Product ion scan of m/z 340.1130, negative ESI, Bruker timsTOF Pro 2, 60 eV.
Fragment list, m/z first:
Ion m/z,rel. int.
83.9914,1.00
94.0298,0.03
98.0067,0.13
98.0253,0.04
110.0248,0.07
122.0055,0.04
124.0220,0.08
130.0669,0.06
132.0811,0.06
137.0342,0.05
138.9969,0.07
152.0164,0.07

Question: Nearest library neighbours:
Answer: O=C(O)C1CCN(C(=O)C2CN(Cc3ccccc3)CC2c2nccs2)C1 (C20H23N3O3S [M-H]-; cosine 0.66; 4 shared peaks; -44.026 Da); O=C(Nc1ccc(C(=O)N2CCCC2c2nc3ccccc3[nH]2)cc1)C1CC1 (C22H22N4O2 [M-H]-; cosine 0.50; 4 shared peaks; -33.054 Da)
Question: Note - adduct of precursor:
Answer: [M-H]-
Question: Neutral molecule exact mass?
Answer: 341.1198
Question: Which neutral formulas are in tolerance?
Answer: C13H22F3N3S2 (-1.3 ppm), C18H19N3O2S (+1.4 ppm), C15H20FN3O3S (-1.9 ppm), C7H19ClF3N7O3 (+3.7 ppm), C15H20ClF4NO (+9.7 ppm); 64 CHNOPSFCl formulas within 10 ppm
Question: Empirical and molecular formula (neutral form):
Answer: C18H19N3O2S
Question: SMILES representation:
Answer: O=C(NCc1nccs1)C1CC(=O)N(c2ccc3c(c2)CCC3)C1
